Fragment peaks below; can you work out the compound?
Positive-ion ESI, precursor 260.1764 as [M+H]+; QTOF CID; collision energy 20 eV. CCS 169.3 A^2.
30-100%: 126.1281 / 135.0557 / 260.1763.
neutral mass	259.1685
formula	C15H21N3O
groups	urea, pyridine, pyrrolidine
smiles	Cc1ccc(NC(=O)N2CCC(C3CCC3)C2)cn1
name	3-cyclobutyl-N-(6-methylpyridin-3-yl)pyrrolidine-1-carboxamide
